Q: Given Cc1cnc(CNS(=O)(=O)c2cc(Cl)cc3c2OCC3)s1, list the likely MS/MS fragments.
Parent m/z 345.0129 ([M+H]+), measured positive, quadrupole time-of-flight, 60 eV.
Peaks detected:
112.0222(100)
85.0115(24)
125.0161(15)
72.0034(7)
70.9961(7)
89.0394(6)
99.0003(4)
90.0472(3)
100.0228(2)
CCS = 176.9
